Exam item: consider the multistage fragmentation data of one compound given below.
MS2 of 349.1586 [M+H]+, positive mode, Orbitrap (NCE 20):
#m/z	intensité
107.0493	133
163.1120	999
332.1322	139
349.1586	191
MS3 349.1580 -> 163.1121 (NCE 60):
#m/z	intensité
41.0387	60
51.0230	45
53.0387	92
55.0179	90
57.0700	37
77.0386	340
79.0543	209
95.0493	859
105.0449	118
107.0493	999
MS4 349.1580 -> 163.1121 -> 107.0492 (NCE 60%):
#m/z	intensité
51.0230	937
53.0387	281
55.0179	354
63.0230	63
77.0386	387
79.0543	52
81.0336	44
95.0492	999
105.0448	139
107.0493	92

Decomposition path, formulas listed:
C18H25N2O3S+ -(C7H10N2O2S)-> C11H15O+ -(C4H8)-> C7H7O+
Formula: C18H24N2O3S
Smiles: CCCCOc1ccc(CCC=C2SC(=O)N(CCN)C2=O)cc1
